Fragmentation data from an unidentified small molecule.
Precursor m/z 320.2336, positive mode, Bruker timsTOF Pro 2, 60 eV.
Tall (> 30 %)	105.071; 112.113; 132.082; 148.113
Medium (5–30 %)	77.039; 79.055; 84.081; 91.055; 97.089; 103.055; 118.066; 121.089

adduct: [M+H]+
precursor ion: C18H30N3O2+
fragments: 148.113 C10H14N+, 132.082 C9H10N+, 118.066 C8H8N+, 112.113 C7H14N+, 105.071 C8H9+
formula: C18H29N3O2
rdbe: 6
groups: alcohol, aniline nitrogen, urea, benzene ring, pyrrolidine
smiles: Cc1ccc(CNC(=O)N2CCCC2C(C)(C)O)c(N(C)C)c1
